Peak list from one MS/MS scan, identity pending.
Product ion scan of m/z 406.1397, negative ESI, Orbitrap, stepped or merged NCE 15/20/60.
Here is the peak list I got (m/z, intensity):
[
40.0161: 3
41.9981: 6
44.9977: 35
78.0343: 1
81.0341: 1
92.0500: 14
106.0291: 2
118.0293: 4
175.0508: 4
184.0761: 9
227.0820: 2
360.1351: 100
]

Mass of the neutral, [M+HCOO]- basis: 406.1397 - 44.9982 = 361.1415 Da
A 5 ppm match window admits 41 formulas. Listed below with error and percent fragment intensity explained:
C21H19N3O3 -3.2 ppm, 98%
C12H21FN7O3P -3.5 ppm, 98%
C13H21ClFN7O2 -4.0 ppm, 93%
Result: C21H19N3O3 (-3.2 ppm, RDBE 14). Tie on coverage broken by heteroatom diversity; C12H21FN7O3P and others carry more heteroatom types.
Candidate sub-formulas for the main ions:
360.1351 C21H18N3O3-, loss of formic acid from the adduct (CH2O2)
184.0761 C12H10NO-, loss of C10H10N2O4
175.0508 C9H7N2O2-, loss of C13H13NO3
118.0293 C7H4NO-, loss of C15H16N2O4
92.0500 C6H6N-, loss of C16H14N2O5
41.9981 CNO-, loss of C21H20N2O4; cyanate
Confirmed: c1ccc(-c2nc(C(=O)Nc3cccc(C(=O)NC)c3)c(C3CC3)o2)cc1 (C21H19N3O3).
